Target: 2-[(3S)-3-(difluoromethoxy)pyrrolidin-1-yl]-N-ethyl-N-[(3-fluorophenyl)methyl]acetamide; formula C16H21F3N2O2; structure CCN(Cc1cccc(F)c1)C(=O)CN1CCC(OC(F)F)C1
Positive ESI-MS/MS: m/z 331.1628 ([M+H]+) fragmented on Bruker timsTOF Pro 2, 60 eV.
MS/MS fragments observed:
high (30-100%): m/z 82.066 [C5H8N+]	102.072 [C5H9FN+]
mid (5-30%): m/z 73.046 [C4H6F+]	80.050	100.056 [C5H7FN+]	109.045 [C7H6F+]	150.073 [C6H10F2NO+]
low (0-5%): m/z 67.043 [C4H5N+]
